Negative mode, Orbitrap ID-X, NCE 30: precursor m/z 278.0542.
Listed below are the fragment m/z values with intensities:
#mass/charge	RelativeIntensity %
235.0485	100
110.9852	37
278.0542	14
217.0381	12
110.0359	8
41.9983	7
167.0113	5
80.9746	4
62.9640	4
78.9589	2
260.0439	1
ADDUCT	[M-H]-
FORMULA	C8H14N3O6P
SMILES	Nc1ccn(CC(CO)OCP(=O)(O)O)c(=O)n1
NAME	Cidofovir
